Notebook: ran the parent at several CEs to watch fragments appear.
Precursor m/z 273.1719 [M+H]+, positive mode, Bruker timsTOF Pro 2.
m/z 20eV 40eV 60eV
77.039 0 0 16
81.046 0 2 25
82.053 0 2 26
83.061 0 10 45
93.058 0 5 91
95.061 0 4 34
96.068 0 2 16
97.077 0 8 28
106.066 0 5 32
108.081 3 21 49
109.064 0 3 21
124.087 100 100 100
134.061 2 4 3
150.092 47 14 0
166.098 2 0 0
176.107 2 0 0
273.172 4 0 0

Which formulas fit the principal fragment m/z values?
150.092 C9H12NO+; 124.087 C6H10N3+; 108.081 C7H10N+; 106.066 C7H8N+; 97.077 C5H9N2+; 96.068 C5H8N2+; 95.061 C5H7N2+; 93.058 C6H7N+
State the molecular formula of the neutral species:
C15H20N4O
Assigned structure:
CC(CC(=O)N(C)c1ccccc1)Nc1cnn(C)c1
